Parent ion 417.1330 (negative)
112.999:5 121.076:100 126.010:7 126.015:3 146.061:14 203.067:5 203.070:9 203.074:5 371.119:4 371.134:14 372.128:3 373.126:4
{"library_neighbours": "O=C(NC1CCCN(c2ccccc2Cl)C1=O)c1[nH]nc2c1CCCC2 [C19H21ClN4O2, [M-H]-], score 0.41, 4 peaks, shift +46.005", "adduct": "[M+HCOO]-", "candidate_formulas": "C18H29O2PS2 (+0.4 ppm), C19H21ClN4O2 (-1.4 ppm), C12H23F3N6S2 (-8.0 ppm); 107 CHNOPSFCl formulas within 10 ppm", "formula": "C19H21ClN4O2", "fragments": "371.134 C19H20ClN4O2-, 146.061 C9H8NO-, 121.076 C7H9N2-", "groups": "lactam; urea; benzene ring; pyridine; aryl chloride", "smiles": "Cc1ccc(NC(=O)NC2CCCN(c3ccccc3Cl)C2=O)c(C)n1", "instrument": "Bruker timsTOF Pro 2", "collision_energy": "40 eV", "ccs": "202.6"}
